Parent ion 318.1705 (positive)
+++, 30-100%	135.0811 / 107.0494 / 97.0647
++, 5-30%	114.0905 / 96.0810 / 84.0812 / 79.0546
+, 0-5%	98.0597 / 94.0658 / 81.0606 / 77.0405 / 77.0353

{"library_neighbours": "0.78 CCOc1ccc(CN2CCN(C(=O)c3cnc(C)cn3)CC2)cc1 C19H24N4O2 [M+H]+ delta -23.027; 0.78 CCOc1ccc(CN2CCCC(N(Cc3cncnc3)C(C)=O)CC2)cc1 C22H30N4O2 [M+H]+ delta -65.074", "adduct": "[M+H-NH3]+", "formula": "C18H26N2O4", "smiles": "CCOc1ccc(CCC(=O)NCC2(C(N)=O)CCOCC2)cc1", "instrument": "Bruker timsTOF Pro 2", "collision_energy": "40 eV", "ccs": "176.6"}
